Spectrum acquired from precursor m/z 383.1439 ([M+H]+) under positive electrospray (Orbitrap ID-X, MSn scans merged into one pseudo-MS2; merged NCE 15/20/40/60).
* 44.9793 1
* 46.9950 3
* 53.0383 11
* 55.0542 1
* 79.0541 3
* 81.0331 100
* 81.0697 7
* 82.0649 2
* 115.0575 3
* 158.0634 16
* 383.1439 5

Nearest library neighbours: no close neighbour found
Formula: C21H22N2O3S
Which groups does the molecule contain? amide, thioether, benzene ring, piperidine, furan
Q: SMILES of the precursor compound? O=C(c1cc(-c2ccccc2)on1)N1CCC(CSCc2ccco2)CC1
